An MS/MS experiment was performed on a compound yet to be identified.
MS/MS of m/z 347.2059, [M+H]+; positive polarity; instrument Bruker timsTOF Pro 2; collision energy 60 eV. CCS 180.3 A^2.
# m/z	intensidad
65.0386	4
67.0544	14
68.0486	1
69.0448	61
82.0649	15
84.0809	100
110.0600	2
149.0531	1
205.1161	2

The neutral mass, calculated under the [M+H]+ assumption, is 347.2059 - 1.0073 = 346.1986 Da.
Elemental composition C16H25F3N4O (+1.7 ppm, RDBE 5), picked from 30 formulas within 10 ppm.
Working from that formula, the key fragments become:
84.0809 C5H10N+, loss of C11H16F3N3O; tetrahydropyridinium (piperidine type)
82.0649 C5H8N+, loss of C11H18F3N3O
69.0448 C3H5N2+, loss of C13H21F3N2O
67.0544 C5H7+, loss of C11H19F3N4O
65.0386 C5H5+, loss of C11H21F3N4O
Assigned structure CC(C)(C)CC(NC(=O)N1CCC(n2ccnc2)CC1)C(F)(F)F; molecular formula C16H25F3N4O.
